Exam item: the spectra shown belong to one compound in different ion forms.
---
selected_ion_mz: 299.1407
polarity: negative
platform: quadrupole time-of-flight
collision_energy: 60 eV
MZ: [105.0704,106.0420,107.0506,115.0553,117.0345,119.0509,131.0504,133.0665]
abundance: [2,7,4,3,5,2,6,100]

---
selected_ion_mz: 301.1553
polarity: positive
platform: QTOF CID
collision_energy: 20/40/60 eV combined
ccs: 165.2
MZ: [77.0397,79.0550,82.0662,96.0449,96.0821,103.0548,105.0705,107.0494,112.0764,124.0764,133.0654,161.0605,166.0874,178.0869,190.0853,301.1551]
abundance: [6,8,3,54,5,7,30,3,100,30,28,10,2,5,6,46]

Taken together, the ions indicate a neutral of 300.1480 from 299.1407 as [M-H]-; 300.1480 from 301.1553 as [M+H]+.
Question: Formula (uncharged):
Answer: C17H20N2O3
Question: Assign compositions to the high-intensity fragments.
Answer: from the [M-H]- precursor, 133.0665 C9H9O-, 131.0504 C9H7O-, 117.0345 C8H5O-, 107.0506 C7H7O-, 106.0420 C7H6O-
Question: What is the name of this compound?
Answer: N-[(3-ethyl-5-methyl-1,2-oxazol-4-yl)methyl]-3,4-dihydro-2H-1-benzopyran-3-carboxamide
Question: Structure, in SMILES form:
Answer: CCc1noc(C)c1CNC(=O)C1COc2ccccc2C1
